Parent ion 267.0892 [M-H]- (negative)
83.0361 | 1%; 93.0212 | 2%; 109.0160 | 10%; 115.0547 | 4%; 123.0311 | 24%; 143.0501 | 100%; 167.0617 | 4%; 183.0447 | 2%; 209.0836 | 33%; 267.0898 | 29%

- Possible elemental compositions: C14H12N4O2 (+1.7 ppm), C9H15F3N4S (-1.8 ppm), C14H20OS2 (+3.4 ppm), C6H17ClN8S (-7.7 ppm); 22 CHNOPSFCl formulas within 10 ppm
- Which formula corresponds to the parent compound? C14H12N4O2
- SMILES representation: O=C(COc1cccc2ccccc12)Nc1nnc[nH]1
- Name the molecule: 2-(naphthalen-1-yloxy)-N-(4H-1,2,4-triazol-3-yl)acetamide
- MS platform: Bruker timsTOF Pro 2
- CE: 20/40/60 eV combined
- Collision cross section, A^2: 164.2
